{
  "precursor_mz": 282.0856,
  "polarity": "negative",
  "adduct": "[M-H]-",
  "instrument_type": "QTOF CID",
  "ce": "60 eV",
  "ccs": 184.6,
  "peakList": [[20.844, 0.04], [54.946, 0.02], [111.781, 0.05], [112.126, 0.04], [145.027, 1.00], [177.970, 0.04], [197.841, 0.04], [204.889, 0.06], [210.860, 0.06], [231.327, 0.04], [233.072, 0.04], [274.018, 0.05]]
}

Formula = C13H12F3N3O
Fragments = 145.027 C7H4F3-
Smiles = Cn1nccc1C(=O)NCc1ccc(C(F)(F)F)cc1
